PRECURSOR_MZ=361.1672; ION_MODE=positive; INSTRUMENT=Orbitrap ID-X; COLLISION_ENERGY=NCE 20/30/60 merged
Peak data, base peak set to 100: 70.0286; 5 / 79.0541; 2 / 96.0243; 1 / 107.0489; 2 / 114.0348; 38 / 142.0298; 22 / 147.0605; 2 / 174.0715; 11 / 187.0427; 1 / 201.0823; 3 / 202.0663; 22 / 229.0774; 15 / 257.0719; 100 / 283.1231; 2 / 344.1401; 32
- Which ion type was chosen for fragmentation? [M+NH4]+
- Neutral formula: C18H18FN3O3
- Functional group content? amide, benzene ring, pyridine, morpholine, aryl fluoride
- Write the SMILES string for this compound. c1(C(=O)Nc2ccc(C)c(C(=O)N3CCOCC3)c2)ccc(F)cn1
